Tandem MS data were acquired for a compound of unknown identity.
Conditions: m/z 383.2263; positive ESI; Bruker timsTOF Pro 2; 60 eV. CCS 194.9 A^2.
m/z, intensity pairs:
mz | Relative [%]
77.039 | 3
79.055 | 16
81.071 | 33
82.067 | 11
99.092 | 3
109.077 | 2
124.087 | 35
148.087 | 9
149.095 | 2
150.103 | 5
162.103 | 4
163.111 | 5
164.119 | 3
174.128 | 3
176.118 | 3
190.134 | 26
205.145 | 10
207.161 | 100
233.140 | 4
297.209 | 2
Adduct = [M+H]+
Neutral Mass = 382.2180
Precursor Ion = C19H29F2N4O2+
Fragments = 207.161 C11H19N4+; 124.087 C6H10N3+; 81.071 C6H9+
Formula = C19H28F2N4O2
Rdbe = 7
Groups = amide; piperidine
Smiles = O=C(C1CCC(OC(F)F)CC1)N1CCC(c2nnc3n2CCCC3)CC1
